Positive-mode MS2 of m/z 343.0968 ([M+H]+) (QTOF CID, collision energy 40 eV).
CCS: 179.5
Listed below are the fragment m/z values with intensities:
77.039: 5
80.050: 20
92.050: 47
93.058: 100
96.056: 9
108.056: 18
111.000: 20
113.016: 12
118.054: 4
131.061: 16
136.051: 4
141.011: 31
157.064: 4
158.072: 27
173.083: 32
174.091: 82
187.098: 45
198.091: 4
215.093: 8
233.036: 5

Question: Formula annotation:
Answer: C17H15ClN4O2
Question: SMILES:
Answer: O=C(COc1cccc(Cl)c1)Nc1ccn(Cc2ccncc2)n1
